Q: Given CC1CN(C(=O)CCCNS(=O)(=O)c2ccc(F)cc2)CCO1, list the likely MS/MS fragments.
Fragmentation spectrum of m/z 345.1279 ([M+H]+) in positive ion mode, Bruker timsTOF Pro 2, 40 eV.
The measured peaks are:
Mass:
70.029; 84.080; 95.030; 102.092; 123.035; 128.071; 158.992; 170.118
Abund:
81; 45; 386; 333; 44; 88; 205; 1000
Collision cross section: 178.0
